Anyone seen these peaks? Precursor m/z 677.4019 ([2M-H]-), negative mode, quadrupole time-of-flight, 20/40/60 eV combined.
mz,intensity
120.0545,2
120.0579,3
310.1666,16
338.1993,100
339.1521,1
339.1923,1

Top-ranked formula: C19H25N5O. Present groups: amide, tertiary amine, benzene ring, piperidine. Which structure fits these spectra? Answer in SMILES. O=C(NC1(c2nnc[nH]2)CCC1)C1CCCN(Cc2ccccc2)C1.
